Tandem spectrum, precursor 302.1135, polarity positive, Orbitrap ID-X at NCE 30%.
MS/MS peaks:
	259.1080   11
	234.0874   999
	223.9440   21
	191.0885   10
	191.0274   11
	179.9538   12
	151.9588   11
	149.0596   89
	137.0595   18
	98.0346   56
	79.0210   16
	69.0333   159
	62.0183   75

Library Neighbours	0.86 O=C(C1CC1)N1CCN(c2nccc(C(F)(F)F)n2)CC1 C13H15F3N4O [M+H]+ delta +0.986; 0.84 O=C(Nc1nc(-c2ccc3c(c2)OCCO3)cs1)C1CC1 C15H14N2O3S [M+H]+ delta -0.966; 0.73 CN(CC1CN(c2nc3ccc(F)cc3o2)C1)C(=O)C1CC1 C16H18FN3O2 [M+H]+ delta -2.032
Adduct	[M+H]+
Formula	C15H15N3O4
Smiles	O=C(Nc1nnc(Cc2ccc3c(c2)OCCO3)o1)C1CC1
